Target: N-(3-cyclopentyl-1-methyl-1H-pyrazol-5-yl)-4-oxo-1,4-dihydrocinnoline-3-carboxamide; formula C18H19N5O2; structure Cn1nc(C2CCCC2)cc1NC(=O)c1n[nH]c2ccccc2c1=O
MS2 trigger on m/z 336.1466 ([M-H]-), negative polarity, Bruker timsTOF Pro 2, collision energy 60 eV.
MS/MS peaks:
- abundant (>30%): 117.0467 [C7H5N2-] 145.0414 [C8H5N2O-]
- less abundant (5-30%): 149.0958
- low abundance (<5%): 90.0347 [C6H4N-] 118.0306
CCS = 188.7
